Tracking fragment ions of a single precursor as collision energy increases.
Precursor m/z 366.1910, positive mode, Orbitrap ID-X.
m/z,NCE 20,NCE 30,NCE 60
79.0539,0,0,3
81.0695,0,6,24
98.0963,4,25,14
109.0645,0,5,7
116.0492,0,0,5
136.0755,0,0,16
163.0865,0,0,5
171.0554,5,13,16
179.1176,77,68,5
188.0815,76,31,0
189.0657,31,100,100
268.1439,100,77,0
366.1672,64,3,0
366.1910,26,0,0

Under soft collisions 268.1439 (C16H18N3O+) leads; under hard collisions 189.0657 (C10H9N2O2+) leads.
{"adduct": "[M+H]+", "formula": "C20H23N5O2", "smiles": "CCc1noc(C2(NC(=O)c3cc(-c4ccccc4)n[nH]3)CCCCC2)n1", "name": "N-[1-(3-ETHYL-1,2,4-OXADIAZOL-5-YL)CYCLOHEXYL]-3-PHENYL-1H-PYRAZOLE-5-CARBOXAMIDE"}
